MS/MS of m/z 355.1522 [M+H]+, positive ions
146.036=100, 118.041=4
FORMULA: C17H18N6O3
PRECURSOR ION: C17H19N6O3+
FRAGMENTS: 146.036 C7H4N3O+; 118.041 C6H4N3+
SMILES: CC1CN(C(=O)c2cnn3cccnc23)CC(c2nc(C3CC3)no2)O1
NAME: (2R,6R)-2-(3-cyclopropyl-1,2,4-oxadiazol-5-yl)-6-methyl-4-{pyrazolo[1,5-a]pyrimidine-3-carbonyl}morpholine
INSTRUMENT: Bruker timsTOF Pro 2
COLLISION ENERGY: 40 eV
CCS: 184.4
